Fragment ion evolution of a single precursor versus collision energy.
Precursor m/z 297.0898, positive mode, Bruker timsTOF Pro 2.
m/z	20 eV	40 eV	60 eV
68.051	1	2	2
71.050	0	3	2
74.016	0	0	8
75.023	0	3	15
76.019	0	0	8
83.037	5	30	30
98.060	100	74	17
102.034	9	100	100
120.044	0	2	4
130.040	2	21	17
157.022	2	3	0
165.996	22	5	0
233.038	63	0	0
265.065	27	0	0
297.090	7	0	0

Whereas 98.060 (C5H8NO+) is the most intense fragment under gentle conditions, 102.034 (C7H4N+) prevails under harsh ones.
Adduct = [M+H]+
Fragments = 265.065 C12H13N2O3S+; 233.038 C11H9N2O2S+; 165.996 C7H4NO2S+; 102.034 C7H4N+; 98.060 C5H8NO+; 83.037 C4H5NO+; 75.023 C6H3+
Formula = C13H16N2O4S
Smiles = COC1CN(S(=O)(=O)c2ccc(C#N)cc2)CC1OC
